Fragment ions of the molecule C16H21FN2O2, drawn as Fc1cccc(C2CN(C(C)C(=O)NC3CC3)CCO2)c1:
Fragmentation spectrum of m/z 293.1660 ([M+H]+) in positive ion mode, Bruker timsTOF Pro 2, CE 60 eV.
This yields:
strong (>30%): 109.0457 [C7H6F+] 148.0565 [C9H7FN+] 103.0552
medium (5-30%): 146.0535 [C10H7F+] 136.0558 [C8H7FN+] 127.0549 [C7H8FO+] 133.0454 [C9H6F+] 150.0716 [C9H9FN+] 123.0612 [C8H8F+] 101.0399 121.0456 [C8H6F+]
